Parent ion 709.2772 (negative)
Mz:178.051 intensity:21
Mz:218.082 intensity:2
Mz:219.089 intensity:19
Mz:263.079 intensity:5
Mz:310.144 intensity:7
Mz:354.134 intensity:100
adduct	[2M-H]-
neutral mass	355.1420
formula	C20H21NO5
precursor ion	C40H41N2O10-
smiles	COc1cc(C(=O)N2CCC(C(=O)O)C2)ccc1OCc1ccccc1
name	1-[4-(benzyloxy)-3-methoxybenzoyl]pyrrolidine-3-carboxylic acid
instrument	Bruker timsTOF Pro 2
collision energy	20/40/60 eV combined
ccs	259.9
